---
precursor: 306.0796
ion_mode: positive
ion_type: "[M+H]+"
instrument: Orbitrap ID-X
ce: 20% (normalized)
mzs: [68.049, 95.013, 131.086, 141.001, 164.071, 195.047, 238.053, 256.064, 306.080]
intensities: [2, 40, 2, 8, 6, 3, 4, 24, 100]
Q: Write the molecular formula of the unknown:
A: C15H15NO4S
Q: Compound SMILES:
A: O=C(c1ccco1)N1CCC(S(=O)(=O)c2ccccc2)C1
